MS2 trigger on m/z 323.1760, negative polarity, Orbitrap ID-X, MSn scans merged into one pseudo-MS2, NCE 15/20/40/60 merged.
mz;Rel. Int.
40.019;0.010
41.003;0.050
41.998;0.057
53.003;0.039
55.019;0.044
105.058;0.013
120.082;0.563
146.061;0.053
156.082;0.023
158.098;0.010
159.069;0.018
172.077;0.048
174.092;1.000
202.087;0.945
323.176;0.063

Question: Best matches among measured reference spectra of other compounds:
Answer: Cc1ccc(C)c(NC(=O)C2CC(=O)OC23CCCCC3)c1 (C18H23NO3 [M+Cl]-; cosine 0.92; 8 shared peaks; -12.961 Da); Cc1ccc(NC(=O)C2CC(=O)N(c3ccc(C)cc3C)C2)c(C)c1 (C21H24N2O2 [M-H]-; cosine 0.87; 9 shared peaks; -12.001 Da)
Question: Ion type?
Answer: [M-H]-
Question: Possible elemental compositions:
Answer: C15H25ClN6 (+1.1 ppm), C20H24N2O2 (-1.5 ppm), C15H24F4N2O (+2.5 ppm); 13 CHNOPSFCl formulas within 5 ppm
Question: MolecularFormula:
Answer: C20H24N2O2
Question: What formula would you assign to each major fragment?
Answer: 202.087 C12H12NO2-; 174.092 C11H12NO-; 120.082 C8H10N-
Question: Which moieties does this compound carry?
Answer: amide; benzene ring
Question: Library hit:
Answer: N,N'-bis(3,5-dimethylphenyl)butanediamide
Question: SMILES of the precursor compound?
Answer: c1(C)cc(C)cc(NC(=O)CCC(=O)Nc2cc(C)cc(C)c2)c1
